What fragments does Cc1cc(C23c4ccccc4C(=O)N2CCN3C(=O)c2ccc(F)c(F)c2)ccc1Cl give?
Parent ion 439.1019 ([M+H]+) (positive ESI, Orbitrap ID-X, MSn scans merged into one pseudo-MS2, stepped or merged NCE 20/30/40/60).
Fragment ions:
{51.0230 [7] | 63.0229 [49] | 75.0229 [11] <C6H3+> | 76.0181 [4] | 93.0135 [5] <C6H2F+> | 102.0338 [8] <C7H4N+> | 111.0240 [12] | 120.0443 [10] <C7H6NO+> | 130.0287 [45] <C8H4NO+> | 130.0399 [16] | 141.0146 [96] <C7H3F2O+> | 141.0258 [51] | 178.0055 [4] <C9H5ClNO+> | 184.0569 [100] <C9H8F2NO+> | 256.0525 [44] <C15H11ClNO+>}
